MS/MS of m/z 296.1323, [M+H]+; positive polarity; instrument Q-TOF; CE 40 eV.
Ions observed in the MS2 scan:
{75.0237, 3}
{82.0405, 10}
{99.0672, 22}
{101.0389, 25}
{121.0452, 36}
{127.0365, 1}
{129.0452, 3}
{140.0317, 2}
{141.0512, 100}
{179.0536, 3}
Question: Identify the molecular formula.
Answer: C13H15F2N5O
Question: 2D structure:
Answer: CNC(=O)NCc1cn(C(C)c2ccc(F)cc2F)nn1
